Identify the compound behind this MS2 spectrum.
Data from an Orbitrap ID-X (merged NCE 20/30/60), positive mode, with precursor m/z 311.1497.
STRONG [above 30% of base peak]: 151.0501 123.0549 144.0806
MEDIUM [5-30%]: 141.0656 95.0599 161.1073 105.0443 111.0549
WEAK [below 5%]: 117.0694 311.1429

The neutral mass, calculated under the [M+H]+ assumption, is 311.1497 - 1.0073 = 310.1424 Da.
Tolerance 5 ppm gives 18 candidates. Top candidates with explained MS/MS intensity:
C17H18N4O2 -1.8 ppm, 100%
C8H20FN8O2P -2.1 ppm, 61%
C10H15FN10O +3.2 ppm, 58%
C10H18N10S -4.0 ppm, 58%
best_formula=C17H18N4O2 ppm_error=-1.8 rdbe=11
Fragment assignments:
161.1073 C10H13N2+, loss of C7H6N2O2
151.0501 C7H7N2O2+, loss of C10H12N2
144.0806 C10H10N+, loss of C7H9N3O2
123.0549 C6H7N2O+, loss of C11H12N2O
111.0549 C5H7N2O+, loss of C12H12N2O
105.0443 C6H5N2+, loss of C11H14N2O2
95.0599 C5H7N2+, loss of C12H12N2O2
Each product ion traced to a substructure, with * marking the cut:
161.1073 *NCCc1c[nH]c2ccccc12
151.0501 *C(=O)Cn1nc(C)ccc1=O
144.0806 *CCc1c[nH]c2ccccc12
123.0549 *Cn1nc(C)ccc1=O
Structure: Cc1ccc(=O)n(CC(=O)NCCc2c[nH]c3ccccc23)n1 (C17H18N4O2).
